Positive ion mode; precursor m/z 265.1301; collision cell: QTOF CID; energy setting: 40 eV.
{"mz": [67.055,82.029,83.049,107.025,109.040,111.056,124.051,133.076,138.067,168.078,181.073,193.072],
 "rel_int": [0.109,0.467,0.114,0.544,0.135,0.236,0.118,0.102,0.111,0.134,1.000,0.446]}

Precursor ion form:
[M+H]+
Exact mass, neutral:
264.1222
Possible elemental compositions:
C12H16N4O3 (+2.2 ppm), C10H21N2O4P (-4.1 ppm), C11H21ClN2O3 (-4.7 ppm), C10H13FN8 (-7.2 ppm), C12H16F4N2 (-8.1 ppm); 12 CHNOPSFCl formulas within 10 ppm
Which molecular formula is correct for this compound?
C12H16N4O3
Which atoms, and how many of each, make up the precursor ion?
C12H17N4O3+
Main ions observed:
193.072 C8H9N4O2+; 181.073 C7H9N4O2+; 107.025 C5H3N2O+
What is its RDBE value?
7
Structure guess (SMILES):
Cn1c(NCC2CCOC2)c(C#N)c(=O)n(C)c1=O
